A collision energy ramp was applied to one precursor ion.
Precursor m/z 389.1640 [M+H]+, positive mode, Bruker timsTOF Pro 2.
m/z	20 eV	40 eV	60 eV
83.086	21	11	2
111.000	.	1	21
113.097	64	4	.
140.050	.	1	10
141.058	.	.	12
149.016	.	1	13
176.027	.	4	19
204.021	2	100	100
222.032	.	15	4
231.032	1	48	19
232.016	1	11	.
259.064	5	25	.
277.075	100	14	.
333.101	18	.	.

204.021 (C11H7ClNO+) becomes the base peak at high energy, while 277.075 (C14H14ClN2O2+) holds that role at low energy.
Formula: C21H25ClN2O3
Smiles: c1cc(Oc2cccc(C(=O)N(CC)C3CCOC(C)(C)C3)n2)ccc1Cl
